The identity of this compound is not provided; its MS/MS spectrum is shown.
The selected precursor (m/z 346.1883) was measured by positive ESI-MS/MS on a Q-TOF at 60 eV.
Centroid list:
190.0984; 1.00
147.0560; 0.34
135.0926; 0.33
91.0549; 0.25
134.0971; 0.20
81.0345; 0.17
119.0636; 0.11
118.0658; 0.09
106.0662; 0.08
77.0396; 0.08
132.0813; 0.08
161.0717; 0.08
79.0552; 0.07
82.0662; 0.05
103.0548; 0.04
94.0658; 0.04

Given [M+H]+, one obtains M = 346.1883 - 1.0073 = 345.1810 Da.
37 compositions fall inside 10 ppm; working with C17H23N5O3 (+2.7 ppm; RDBE 9).
Peak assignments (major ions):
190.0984 C10H12N3O+, loss of C7H12N2O2
161.0717 C9H9N2O+, loss of C8H15N3O2
147.0560 C8H7N2O+, loss of C9H17N3O2
135.0926 C8H11N2+, loss of C9H13N3O3
118.0658 C8H8N+, loss of C9H16N4O3
106.0662 C7H8N+, loss of C10H16N4O3
81.0345 C5H5O+, loss of C12H19N5O2
79.0552 C6H7+, loss of C11H17N5O3
77.0396 C6H5+, loss of C11H19N5O3
Substructures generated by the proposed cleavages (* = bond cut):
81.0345 *Cc1ccco1
Spectrum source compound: [nH]1nc(C2CCCN(CC(=O)N(C)Cc3ccco3)C2)cc1C(N)=O, C17H23N5O3.
